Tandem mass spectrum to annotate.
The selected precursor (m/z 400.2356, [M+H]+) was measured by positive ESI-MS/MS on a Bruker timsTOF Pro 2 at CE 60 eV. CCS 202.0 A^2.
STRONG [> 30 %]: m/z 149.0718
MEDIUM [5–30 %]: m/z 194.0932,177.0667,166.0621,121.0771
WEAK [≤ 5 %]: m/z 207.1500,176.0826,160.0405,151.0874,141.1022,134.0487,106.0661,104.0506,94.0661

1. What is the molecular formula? C21H29N5O3
2. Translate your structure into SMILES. O=C(NC1CCC(N2CCN3C(=O)CCC3C2)C1)c1cc(O)nc2c1CCCN2
